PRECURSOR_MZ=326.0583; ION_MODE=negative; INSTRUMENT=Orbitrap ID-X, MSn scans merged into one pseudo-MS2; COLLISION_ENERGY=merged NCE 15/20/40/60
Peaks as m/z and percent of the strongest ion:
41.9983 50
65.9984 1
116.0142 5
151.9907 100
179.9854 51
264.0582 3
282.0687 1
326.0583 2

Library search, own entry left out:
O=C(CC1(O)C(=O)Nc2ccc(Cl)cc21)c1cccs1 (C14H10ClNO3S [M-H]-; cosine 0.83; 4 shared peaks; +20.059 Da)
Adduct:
[M-H]-
Assigned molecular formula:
C18H14ClNO3
Identify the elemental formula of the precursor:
C18H13ClNO3-
Diagnostic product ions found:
41.9983 = cyanate
Resolved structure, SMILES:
O=C1c2ccccc2CCC1C1(O)C(=O)Nc2ccc(Cl)cc21
